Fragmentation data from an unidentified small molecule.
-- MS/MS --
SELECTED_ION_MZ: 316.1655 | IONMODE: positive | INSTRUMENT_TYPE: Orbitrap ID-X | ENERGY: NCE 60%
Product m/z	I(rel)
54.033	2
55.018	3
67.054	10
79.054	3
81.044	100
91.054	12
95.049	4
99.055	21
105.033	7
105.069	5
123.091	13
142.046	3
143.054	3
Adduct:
[M+H]+
Which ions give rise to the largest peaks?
123.091 C7H11N2+; 105.033 C7H5O+; 91.054 C7H7+; 81.044 C4H5N2+; 67.054 C5H7+
Which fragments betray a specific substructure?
91.054 = benzyl/tropylium
Deduce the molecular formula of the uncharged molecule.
C17H21N3O3
Unsaturation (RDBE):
9
What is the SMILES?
CC(C)n1ccc(CN2CCOc3ccccc3C2C(=O)O)n1
